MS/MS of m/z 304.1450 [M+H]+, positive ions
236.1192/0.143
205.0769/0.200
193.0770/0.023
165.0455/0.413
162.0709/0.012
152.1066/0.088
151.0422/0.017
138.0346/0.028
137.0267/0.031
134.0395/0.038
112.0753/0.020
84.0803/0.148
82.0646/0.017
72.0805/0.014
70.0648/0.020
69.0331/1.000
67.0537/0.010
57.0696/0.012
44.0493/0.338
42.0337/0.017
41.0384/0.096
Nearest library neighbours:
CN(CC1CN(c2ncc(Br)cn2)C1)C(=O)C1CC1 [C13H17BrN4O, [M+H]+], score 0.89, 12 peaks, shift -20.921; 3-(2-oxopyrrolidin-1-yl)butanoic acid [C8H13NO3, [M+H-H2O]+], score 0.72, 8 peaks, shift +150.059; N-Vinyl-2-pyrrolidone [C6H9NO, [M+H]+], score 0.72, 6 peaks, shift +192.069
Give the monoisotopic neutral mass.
303.1383
Top-ranked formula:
C16H18FN3O2
Q: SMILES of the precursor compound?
CN(CC1CN(c2nc3ccc(F)cc3o2)C1)C(=O)C1CC1
Instrument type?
Orbitrap ID-X
CE:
60% (normalized)
